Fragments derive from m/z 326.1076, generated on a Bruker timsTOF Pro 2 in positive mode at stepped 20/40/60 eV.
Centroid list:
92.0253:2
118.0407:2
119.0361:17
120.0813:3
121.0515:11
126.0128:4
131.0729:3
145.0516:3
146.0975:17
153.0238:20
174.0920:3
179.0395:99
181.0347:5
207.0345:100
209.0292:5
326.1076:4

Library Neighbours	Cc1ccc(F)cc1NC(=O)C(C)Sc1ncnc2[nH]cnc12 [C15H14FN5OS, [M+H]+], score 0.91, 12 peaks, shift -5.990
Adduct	[M+H]+
Neutral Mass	325.0997
Candidate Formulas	C11H18F2N3O4P (+0.1 ppm), C16H15N5OS (+1.8 ppm), C14H20N3O2PS (-3.3 ppm); 59 CHNOPSFCl formulas within 10 ppm
Formula	C16H15N5OS
Smiles	CC(Sc1ncnc2[nH]cnc12)C(=O)N1CCc2ccccc21
